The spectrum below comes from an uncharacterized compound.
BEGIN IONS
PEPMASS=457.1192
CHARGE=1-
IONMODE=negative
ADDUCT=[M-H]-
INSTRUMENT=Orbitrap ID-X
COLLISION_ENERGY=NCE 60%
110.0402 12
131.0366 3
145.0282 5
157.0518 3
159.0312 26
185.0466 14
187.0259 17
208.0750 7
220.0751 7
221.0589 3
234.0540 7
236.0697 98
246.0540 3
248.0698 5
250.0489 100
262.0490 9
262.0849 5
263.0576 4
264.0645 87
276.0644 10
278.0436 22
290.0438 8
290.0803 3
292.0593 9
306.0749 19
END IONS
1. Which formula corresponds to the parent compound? C26H19FN2O5
2. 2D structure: O=c1c(C(=O)c2ccccc2)cn(CC(=O)Nc2ccc(F)cc2)c2cc3c(cc12)OCCO3
